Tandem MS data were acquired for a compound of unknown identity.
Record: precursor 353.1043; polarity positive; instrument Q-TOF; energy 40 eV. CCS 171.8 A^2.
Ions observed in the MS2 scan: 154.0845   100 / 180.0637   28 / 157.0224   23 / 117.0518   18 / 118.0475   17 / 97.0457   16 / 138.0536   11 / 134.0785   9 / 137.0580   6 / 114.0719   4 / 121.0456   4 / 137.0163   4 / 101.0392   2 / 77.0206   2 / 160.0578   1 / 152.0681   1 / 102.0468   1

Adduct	[M+H]+
Formula	C15H17ClF4N2O
Smiles	O=C(NCCc1ccc(F)cc1Cl)N1CCC(C(F)(F)F)CC1
